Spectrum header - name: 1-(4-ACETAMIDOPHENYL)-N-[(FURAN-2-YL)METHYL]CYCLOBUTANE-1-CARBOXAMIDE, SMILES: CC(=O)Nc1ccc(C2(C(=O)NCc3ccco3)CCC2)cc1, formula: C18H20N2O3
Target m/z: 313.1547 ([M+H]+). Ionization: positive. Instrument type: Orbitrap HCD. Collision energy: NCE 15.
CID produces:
s above 30% of base peak at m/z 81.0331 / 188.1068 / 245.1286.
m 5-30% at m/z 243.1129 / 268.1334 / 313.1555.
w below 5% at m/z 186.0909 / 203.1178 / 216.1020 / 225.1023 / 227.1183.
